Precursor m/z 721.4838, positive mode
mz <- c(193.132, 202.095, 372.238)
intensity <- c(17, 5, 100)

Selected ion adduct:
[2M+Na]+
Elemental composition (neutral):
C18H31N5O2
Predicted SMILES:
c1c(NC(=O)N2CCCN(C(=O)C(C)C)CC2)nn(C(C)CC)c1C
What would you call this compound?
N-[1-(butan-2-yl)-5-methyl-1H-pyrazol-3-yl]-4-(2-methylpropanoyl)-1,4-diazepane-1-carboxamide
Instrument:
Bruker timsTOF Pro 2
CE:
60 eV
CCS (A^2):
264.9
